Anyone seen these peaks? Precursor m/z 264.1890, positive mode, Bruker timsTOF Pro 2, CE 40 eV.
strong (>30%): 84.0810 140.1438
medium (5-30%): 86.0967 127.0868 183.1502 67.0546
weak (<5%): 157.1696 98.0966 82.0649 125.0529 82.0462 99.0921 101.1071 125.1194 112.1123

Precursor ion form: [M+H]+
Uncharged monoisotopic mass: 263.1809
Composition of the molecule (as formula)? C12H23F2N3O
Report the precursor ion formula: C12H24F2N3O+
Interpreted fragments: 183.1502 C10H19N2O+, 140.1438 C9H18N+, 127.0868 C6H11N2O+, 86.0967 C5H12N+, 84.0810 C5H10N+
Structure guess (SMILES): CC(C)CN1CCCC1CNC(=O)NCC(F)F
Record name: 3-(2,2-difluoroethyl)-1-{[(2S)-1-(2-methylpropyl)pyrrolidin-2-yl]methyl}urea
